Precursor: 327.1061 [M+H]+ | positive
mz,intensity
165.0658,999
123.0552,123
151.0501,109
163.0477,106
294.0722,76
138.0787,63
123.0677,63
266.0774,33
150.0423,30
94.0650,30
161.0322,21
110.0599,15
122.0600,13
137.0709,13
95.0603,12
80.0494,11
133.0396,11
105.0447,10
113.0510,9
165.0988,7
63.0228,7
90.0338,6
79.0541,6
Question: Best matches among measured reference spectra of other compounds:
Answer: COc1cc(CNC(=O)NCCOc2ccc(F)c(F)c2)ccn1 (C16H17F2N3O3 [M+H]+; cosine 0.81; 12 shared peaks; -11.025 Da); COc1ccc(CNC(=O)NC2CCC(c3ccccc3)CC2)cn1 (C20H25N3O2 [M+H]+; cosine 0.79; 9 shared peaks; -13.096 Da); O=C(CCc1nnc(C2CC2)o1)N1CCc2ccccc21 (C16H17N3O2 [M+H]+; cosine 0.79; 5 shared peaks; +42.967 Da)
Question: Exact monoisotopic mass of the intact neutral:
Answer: 326.0991
Question: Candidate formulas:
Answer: C13H24Cl2N2OS (+0.6 ppm), C14H13F3N4O2 (-0.7 ppm), C12H18N6OS2 (+1.4 ppm), C16H17ClF2N2O (-2.8 ppm), C19H18O3S (+3.6 ppm); 34 CHNOPSFCl formulas within 5 ppm
Question: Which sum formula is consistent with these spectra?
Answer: C14H13F3N4O2
Question: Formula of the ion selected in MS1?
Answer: C14H14F3N4O2+
Question: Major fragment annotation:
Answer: 294.0722 C13H9F3N4O+; 165.0658 C8H9N2O2+; 163.0477 C6H6F3N2+; 151.0501 C7H7N2O2+; 138.0787 C7H10N2O+; 123.0552 C6H7N2O+
Question: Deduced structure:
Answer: COc1cc(CNC(=O)c2cc(C(F)(F)F)nc(C)n2)ccn1
Question: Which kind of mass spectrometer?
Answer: Orbitrap ID-X
Question: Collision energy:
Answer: NCE 60
